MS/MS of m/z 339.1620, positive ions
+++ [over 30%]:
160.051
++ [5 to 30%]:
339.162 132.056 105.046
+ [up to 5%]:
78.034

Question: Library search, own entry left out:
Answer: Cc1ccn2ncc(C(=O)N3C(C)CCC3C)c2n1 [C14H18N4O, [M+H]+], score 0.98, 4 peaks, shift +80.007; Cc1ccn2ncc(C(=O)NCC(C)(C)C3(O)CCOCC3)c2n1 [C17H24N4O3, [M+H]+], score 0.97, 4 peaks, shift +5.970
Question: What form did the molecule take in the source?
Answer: [M+H]+
Question: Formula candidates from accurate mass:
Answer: C19H19FN4O (+1.3 ppm), C22H18N4 (+4.7 ppm), C16H25F3O2S (+5.9 ppm); 49 CHNOPSFCl formulas within 10 ppm
Question: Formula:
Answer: C19H19FN4O
Question: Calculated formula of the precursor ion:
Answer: C19H20FN4O+
Question: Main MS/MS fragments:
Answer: 160.051 C8H6N3O+
Question: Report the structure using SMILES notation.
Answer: c1(C(=O)N2CCCC2Cc2cccc(F)c2)cnn2ccc(C)nc12
Question: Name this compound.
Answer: 2-[(3-fluorophenyl)methyl]-1-{5-methylpyrazolo[1,5-a]pyrimidine-3-carbonyl}pyrrolidine
Question: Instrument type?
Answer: Bruker timsTOF Pro 2
Question: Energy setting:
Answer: stepped 20/40/60 eV
Question: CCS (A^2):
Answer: 174.7
